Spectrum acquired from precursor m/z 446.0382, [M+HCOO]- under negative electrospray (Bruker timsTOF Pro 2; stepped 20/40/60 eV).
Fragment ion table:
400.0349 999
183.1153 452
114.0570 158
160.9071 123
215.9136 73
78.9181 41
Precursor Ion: C16H21BrN3O5S-
Neutral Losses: CH2O2 (formic acid from the adduct) to 400.0349
Diagnostic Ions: 78.9181 = bromide
Formula: C15H20BrN3O3S
Rdbe: 7
Groups: amide, urea, piperazine, thiophene, aryl bromide
Name: N-[(4-bromothiophen-2-yl)methyl]-4-(oxolane-2-carbonyl)piperazine-1-carboxamide
Smiles: O=C(NCc1cc(Br)cs1)N1CCN(C(=O)C2CCCO2)CC1
